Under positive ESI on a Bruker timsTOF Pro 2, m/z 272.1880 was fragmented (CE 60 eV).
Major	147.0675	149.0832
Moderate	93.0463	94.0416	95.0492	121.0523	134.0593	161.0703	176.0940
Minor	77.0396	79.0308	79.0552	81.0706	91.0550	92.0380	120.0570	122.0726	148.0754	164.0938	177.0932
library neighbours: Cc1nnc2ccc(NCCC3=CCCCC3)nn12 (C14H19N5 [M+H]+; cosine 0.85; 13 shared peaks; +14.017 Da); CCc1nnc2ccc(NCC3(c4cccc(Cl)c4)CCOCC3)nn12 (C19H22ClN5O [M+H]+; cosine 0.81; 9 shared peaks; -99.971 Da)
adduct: [M+H]+
formula: C15H21N5
smiles: CCc1nnc2ccc(NCCC3=CCCCC3)nn12
